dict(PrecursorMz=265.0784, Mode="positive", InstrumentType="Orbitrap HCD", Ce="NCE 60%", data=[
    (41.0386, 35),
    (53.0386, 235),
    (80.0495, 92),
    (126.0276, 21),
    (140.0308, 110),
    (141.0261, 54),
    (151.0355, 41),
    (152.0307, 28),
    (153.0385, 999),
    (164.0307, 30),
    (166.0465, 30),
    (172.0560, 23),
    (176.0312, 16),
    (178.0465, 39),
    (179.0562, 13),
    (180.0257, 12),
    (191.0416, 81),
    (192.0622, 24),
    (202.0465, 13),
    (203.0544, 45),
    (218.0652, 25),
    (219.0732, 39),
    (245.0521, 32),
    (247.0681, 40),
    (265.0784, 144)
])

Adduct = [M+H]+
Formula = C13H10F2N2O2
Fragments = 247.0681 C13H9F2N2O+, 219.0732 C12H9F2N2+, 203.0544 C12H7F2N+, 191.0416 C10H5F2N2+, 41.0386 C3H5+
Groups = carboxylic acid, benzene ring, pyrazole, aryl fluoride
Smiles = O=C(O)c1nn(-c2cccc(F)c2F)c2c1CCC2
